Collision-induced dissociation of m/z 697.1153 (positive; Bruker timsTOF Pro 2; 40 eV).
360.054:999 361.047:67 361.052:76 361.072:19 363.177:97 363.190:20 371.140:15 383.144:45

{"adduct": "[2M+Na]+", "formula": "C16H11N5O2S"}
